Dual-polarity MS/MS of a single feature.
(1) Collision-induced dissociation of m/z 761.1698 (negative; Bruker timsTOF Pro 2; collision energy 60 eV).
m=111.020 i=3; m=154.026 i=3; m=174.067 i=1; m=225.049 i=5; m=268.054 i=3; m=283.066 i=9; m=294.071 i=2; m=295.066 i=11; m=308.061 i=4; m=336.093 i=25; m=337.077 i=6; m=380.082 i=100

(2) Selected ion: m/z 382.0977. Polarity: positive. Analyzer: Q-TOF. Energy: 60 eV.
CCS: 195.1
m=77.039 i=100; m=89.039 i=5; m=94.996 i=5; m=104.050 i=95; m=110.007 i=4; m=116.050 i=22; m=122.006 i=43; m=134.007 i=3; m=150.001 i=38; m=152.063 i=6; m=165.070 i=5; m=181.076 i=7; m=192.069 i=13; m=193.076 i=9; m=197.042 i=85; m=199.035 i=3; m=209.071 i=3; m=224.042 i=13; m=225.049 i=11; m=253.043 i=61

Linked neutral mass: 381.0885 from 761.1698 as [2M-H]-, 381.0904 from 382.0977 as [M+H]+
formula	C18H15N5O3S
fragments	from the [2M-H]- precursor, 380.082 C18H14N5O3S-, 336.093 C17H14N5OS-, 225.049 C13H9N2S-, 111.020 C4H3N2O2-
name	N-[2-(5-oxo-2,5-dihydro-1,2,4-oxadiazol-3-yl)ethyl]-1-phenyl-3-(thiophen-2-yl)-1H-pyrazole-4-carboxamide
smiles	O=C(NCCc1nc(=O)o[nH]1)c1cn(-c2ccccc2)nc1-c1cccs1
